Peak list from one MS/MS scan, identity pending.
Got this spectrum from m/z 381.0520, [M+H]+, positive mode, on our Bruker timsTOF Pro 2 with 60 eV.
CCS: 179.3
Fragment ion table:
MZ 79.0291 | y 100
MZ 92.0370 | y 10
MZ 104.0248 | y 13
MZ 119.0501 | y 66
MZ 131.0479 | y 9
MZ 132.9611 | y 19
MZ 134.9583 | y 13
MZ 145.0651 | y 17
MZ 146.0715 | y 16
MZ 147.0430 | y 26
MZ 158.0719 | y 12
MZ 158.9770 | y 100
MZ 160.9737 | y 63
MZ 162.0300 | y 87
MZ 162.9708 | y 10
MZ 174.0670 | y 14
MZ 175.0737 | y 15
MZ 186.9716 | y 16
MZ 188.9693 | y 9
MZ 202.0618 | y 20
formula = C16H14Cl2N4O3
smiles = NC(=O)c1nccnc1C(=O)N1CCC(Oc2ccc(Cl)c(Cl)c2)C1
